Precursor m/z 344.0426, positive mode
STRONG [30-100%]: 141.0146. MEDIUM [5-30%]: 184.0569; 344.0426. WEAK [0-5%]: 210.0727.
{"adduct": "[M+H]+", "formula": "C14H12ClF2N3OS", "groups": "amide; benzene ring; piperazine; thiazole; aryl fluoride; aryl chloride", "smiles": "O=C(c1c(F)cccc1F)N1CCN(c2ncc(Cl)s2)CC1", "instrument": "Orbitrap ID-X", "collision_energy": "NCE 30"}
